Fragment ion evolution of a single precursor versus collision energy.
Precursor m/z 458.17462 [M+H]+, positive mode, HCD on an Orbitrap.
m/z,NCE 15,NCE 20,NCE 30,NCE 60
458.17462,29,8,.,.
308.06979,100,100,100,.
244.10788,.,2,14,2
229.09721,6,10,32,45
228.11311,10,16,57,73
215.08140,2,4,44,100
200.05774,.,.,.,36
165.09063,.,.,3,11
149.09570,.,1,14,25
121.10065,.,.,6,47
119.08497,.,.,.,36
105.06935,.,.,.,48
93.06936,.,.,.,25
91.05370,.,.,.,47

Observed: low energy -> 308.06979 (C13H14N3O4S+) base peak; high energy -> 215.08140 (C12H11N2O2+) base peak.
Question: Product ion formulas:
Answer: 308.06979 C13H14N3O4S+; 244.10788 C13H14N3O2+; 229.09721 C13H13N2O2+; 228.11311 C13H14N3O+; 215.08140 C12H11N2O2+; 149.09570 C10H13O+; 121.10065 C9H13+; 119.08497 C9H11+
Question: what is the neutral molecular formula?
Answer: C23H27N3O5S
Question: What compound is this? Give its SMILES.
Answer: COc1ccc(-c2ccc(=O)n(CCNS(=O)(=O)c3cc(C)c(OC)c(C)c3C)n2)cc1
